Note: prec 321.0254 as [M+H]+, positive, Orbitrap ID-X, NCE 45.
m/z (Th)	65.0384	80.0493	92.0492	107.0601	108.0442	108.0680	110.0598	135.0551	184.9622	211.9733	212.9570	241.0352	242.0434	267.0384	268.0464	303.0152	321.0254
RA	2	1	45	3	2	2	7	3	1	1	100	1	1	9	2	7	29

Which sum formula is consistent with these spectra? C15H10ClFN2OS. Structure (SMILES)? O=C(NCc1cccnc1)c1sc2cc(F)ccc2c1Cl.
